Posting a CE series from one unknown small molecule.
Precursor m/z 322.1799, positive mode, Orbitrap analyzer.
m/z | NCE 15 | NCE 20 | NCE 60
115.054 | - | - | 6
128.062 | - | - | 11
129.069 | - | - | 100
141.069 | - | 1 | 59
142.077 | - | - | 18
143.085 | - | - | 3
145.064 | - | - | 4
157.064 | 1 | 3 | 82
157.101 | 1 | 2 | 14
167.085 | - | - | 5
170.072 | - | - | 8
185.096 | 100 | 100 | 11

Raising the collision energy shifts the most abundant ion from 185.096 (C13H13O+) to 129.069 (C10H9+).
1. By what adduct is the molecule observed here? [M+H]+
2. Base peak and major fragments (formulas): 185.096 C13H13O+; 157.101 C12H13+; 157.064 C11H9O+; 142.077 C11H10+; 141.069 C11H9+; 129.069 C10H9+; 128.062 C10H8+
3. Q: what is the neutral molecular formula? C21H23NO2
4. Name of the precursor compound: 2-{[(2-ethoxynaphthalen-1-yl)methyl]amino}-1-phenylethanol
5. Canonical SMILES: CCOc1ccc2ccccc2c1CNCC(O)c1ccccc1
